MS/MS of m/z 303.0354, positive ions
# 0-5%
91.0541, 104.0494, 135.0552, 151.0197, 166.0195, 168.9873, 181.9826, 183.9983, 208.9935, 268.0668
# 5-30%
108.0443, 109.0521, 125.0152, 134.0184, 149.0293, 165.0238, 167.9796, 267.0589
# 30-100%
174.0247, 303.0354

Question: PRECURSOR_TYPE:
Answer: [M+H]+
Question: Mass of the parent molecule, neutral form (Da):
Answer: 302.0281
Question: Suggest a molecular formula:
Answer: C15H11ClN2OS
Question: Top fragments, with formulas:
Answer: 267.0589 C15H11N2OS+, 174.0247 C9H6N2S+, 125.0152 C7H6Cl+
Question: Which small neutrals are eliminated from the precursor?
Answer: ClH (hydrogen chloride) to 267.0589
Question: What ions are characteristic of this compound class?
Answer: 125.0152 = chlorobenzyl
Question: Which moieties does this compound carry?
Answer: phenol; aniline nitrogen; benzene ring; thiazole; aryl chloride
Question: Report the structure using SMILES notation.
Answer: Oc1ccc(Nc2nc(-c3ccc(Cl)cc3)cs2)cc1
Question: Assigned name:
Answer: SKI II
Question: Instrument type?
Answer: Orbitrap ID-X
Question: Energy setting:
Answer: NCE 20/60 merged
